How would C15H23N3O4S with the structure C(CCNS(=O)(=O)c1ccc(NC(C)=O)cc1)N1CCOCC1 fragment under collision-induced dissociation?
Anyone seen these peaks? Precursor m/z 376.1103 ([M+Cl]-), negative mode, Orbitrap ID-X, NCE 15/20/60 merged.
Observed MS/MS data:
63.9623(45), 64.9703(41), 92.0505(39), 122.0251(31), 133.0535(138), 134.0613(314), 149.0482(146), 149.0722(40), 340.1337(999), 376.1103(199)
